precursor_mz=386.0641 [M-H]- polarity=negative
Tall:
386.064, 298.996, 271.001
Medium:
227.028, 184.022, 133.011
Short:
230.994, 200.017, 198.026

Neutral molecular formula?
C18H17N3O3S2
Ion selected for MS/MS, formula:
C18H16N3O3S2-
Key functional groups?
amide; thioether; benzene ring; morpholine; thiophene; pyrimidine
Enter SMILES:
O=C(CSc1nc(O)c2c(-c3ccccc3)csc2n1)N1CCOCC1
Instrument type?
Bruker timsTOF Pro 2
CE:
20/40/60 eV combined
CCS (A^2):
202.2
